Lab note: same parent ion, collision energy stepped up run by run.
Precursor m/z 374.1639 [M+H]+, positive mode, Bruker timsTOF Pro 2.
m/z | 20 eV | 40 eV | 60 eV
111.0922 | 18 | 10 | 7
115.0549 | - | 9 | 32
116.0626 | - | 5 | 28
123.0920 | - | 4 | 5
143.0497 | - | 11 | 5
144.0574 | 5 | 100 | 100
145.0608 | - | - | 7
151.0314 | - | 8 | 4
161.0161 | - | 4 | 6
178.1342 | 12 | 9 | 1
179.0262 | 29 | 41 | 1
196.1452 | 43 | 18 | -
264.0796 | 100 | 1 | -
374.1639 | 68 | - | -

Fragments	264.0796 C14H15ClNO2+, 196.1452 C10H18N3O+, 179.0262 C10H8ClO+, 178.1342 C10H16N3+, 143.0497 C10H7O+, 116.0626 C9H8+, 115.0549 C9H7+, 111.0922 C6H11N2+
Formula	C20H24ClN3O2
Smiles	c1(C)c(C2OCCC2NC(=O)C2CC2c2ccc(Cl)cc2)c(C)nn1C
